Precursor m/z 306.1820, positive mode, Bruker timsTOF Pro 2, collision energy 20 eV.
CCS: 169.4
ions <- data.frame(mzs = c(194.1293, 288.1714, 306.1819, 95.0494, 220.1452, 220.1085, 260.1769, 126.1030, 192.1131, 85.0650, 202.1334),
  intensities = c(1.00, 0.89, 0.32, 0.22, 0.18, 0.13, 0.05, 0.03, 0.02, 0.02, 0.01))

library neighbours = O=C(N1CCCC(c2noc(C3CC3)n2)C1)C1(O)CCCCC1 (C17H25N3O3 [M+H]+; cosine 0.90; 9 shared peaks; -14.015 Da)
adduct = [M+H]+
formula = C16H23N3O3
neutral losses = H2O (water) to 288.1714
smiles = O=C(N1CCCC(c2noc(C3CC3)n2)C1)C1(O)CCCC1
